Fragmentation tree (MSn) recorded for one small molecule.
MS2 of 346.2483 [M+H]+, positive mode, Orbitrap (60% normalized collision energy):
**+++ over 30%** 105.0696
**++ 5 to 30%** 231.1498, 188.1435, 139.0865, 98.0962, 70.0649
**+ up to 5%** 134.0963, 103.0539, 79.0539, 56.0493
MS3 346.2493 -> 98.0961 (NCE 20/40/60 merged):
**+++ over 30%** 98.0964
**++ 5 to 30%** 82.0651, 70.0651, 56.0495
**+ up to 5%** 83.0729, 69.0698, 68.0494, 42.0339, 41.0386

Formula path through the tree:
C20H32N3O2+ -(C14H20N2O2)-> C6H12N+
FORMULA: C20H31N3O2
SMILES: CC1(O)CCCN(C(=O)NC2CCN(CCc3ccccc3)CC2)C1
